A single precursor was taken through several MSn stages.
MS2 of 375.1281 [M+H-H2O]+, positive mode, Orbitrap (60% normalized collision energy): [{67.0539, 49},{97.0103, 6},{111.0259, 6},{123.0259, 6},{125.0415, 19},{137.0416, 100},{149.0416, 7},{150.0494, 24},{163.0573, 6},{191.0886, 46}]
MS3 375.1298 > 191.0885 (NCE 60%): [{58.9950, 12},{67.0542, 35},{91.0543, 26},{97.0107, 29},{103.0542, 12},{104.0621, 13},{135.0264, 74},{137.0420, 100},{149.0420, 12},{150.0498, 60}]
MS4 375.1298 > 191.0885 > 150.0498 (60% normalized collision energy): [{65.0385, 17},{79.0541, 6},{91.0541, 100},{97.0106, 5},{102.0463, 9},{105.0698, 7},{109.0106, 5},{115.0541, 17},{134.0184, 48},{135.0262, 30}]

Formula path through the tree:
C20H24ClN2OS+ -(C8H9ClN2O)-> C12H15S+ -(C3H5)-> C9H10S+
Q: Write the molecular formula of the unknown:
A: C20H25ClN2O2S
Q: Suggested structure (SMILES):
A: c1cc(Cl)ccc1CNC(=O)NCC1(c2ccc(C(C)O)s2)CCCC1
